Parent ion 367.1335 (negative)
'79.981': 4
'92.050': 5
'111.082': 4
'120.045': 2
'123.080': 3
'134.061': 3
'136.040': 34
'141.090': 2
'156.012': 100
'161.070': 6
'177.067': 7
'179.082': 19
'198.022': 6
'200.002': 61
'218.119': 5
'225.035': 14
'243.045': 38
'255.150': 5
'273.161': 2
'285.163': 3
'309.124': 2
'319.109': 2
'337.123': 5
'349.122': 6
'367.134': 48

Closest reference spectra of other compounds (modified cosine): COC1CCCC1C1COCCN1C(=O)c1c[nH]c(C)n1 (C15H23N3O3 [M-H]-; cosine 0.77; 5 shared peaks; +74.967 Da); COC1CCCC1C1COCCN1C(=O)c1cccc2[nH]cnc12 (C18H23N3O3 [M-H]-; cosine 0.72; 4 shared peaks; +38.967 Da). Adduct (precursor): [M-H]-. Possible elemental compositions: C17H24N2O5S (+0.5 ppm), C14H25FN2O6S (-2.6 ppm), C11H24ClF3N4O4 (-8.3 ppm); 100 CHNOPSFCl formulas within 10 ppm. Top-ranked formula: C17H24N2O5S. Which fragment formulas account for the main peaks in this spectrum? 349.122 C17H21N2O4S-; 337.123 C16H21N2O4S-; 243.045 C9H11N2O4S-; 218.119 C13H16NO2-; 198.022 C8H8NO3S-; 156.012 C6H6NO2S-; 136.040 C7H6NO2-; 92.050 C6H6N-. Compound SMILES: NS(=O)(=O)c1ccc(C(=O)N2CCOCC2C2CCCCC2O)cc1. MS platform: Bruker timsTOF Pro 2. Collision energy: 40 eV. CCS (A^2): 190.3.
